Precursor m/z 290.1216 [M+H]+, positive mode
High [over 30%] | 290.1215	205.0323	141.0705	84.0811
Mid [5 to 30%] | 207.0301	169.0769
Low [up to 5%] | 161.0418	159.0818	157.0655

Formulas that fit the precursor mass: C13H20FNO3S (-1.6 ppm), C10H18F3NO5 (+2.1 ppm), C16H19NO2S (+2.3 ppm), C10H22Cl2FN3O (+6.7 ppm); 26 CHNOPSFCl formulas within 10 ppm
Molecular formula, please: C16H19NO2S
Determine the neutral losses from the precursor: C5H11N (piperidine) to 205.0323
Elucidated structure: Cc1ccc2cc(S(=O)(=O)N3CCCCC3)ccc2c1
Which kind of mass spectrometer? Bruker timsTOF Pro 2
Collision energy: 20 eV
Collision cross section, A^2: 165.8
